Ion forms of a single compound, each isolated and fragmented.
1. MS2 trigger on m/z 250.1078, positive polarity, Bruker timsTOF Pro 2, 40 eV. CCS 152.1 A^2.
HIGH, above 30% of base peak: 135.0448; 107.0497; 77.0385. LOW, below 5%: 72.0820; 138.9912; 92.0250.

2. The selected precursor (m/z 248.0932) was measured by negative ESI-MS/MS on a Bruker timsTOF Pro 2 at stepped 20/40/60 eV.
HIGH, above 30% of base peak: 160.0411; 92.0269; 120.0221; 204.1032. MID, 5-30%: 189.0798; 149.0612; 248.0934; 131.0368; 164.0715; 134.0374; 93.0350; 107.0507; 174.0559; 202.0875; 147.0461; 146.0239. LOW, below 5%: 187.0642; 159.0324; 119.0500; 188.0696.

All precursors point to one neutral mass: 249.1005 from 250.1078 as [M+H]+, 249.1005 from 248.0932 as [M-H]-.
{"formula": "C13H15NO4", "fragments": "from the [M+H]+ precursor, 135.0448 C8H7O2+, 107.0497 C7H7O+, 77.0385 C6H5+, 72.0820 C4H10N+", "smiles": "COc1ccc(C(=O)N(CC(=O)O)C2CC2)cc1"}
